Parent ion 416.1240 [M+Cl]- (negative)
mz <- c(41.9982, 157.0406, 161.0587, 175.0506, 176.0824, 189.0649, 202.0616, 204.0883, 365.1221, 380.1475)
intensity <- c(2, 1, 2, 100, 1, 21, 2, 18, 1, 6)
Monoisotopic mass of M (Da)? 381.1549. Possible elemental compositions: C12H26F3N3O5S (+0.2 ppm), C18H19N7O3 (-0.9 ppm), C26H23NS (-1.4 ppm), C12H24ClF4N5O2 (-2.3 ppm), C15H25F6NOS (-4.0 ppm); 46 CHNOPSFCl formulas within 5 ppm. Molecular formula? C18H19N7O3. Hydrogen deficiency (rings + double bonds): 13. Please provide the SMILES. COc1ccc(NC(=O)NCc2cccc(C(N)=O)c2)cc1-n1nnnc1C. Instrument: Orbitrap ID-X. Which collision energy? NCE 30%.
